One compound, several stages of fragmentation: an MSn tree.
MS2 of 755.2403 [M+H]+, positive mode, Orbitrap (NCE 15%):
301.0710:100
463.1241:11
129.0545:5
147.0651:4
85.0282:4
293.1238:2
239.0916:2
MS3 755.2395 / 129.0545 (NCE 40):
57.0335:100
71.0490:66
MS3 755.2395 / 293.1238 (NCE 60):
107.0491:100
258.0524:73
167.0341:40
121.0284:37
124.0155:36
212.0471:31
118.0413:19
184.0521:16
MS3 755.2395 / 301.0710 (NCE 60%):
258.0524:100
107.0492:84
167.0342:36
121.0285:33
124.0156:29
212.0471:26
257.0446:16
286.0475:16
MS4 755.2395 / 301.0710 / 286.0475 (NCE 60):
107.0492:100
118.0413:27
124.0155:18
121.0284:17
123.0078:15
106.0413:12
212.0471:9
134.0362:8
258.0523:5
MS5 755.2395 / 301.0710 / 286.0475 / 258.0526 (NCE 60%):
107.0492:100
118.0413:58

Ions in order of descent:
C34H43O19+, minus C28H34O16 gives C6H9O3+
C34H43O19+, minus C22H22O11 gives C12H21O8+
C34H43O19+, minus C18H30O13 gives C16H13O6+, minus CH3 gives C15H10O6+, minus CO gives C14H10O5+
{"formula": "C34H42O19", "class": "Phenylpropanoids and polyketides > Flavonoids > Flavonoid glycosides", "np_class": "Shikimates and Phenylpropanoids; Flavonoids; Flavonols", "smiles": "COc1cc(O)c2c(=O)c(OC3OC(COC4OC(C)C(O)C(O)C4O)C(O)C(O)C3OC3OC(C)C(O)C(O)C3O)c(-c3ccc(O)cc3)oc2c1", "name": "Oxytroflavoside G"}
